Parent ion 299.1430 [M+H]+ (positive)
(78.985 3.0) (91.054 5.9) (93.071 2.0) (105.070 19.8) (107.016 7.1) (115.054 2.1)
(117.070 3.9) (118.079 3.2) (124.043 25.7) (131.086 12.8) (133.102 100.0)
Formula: C14H22N2O3S
Precursor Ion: C14H23N2O3S+
Fragments: 133.102 C10H13+; 131.086 C10H11+; 124.043 C3H10NO2S+; 118.079 C9H10+; 117.070 C9H9+; 107.016 C3H7O2S+; 105.070 C8H9+; 91.054 C7H7+
Smiles: O=S(C)(=O)CCNC(=O)NC(C)c1cccc(C)c1C
Instrument: Bruker timsTOF Pro 2
Collision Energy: 40 eV
Ccs: 165.1
